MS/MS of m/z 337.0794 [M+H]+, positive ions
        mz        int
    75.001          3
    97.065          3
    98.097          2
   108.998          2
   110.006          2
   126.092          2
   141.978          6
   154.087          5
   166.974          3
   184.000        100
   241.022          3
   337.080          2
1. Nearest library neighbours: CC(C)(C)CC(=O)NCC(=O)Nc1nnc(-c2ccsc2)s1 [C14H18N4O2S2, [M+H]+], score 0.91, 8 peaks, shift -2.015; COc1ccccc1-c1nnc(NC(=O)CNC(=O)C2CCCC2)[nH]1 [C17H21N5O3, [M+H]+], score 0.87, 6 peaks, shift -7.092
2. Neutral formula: C14H16N4O2S2
3. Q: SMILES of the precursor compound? O=C(CNC(=O)C1CCCC1)Nc1nnc(-c2ccsc2)s1
4. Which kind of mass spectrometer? Bruker timsTOF Pro 2
5. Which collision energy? 20/40/60 eV combined
6. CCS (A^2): 182.0
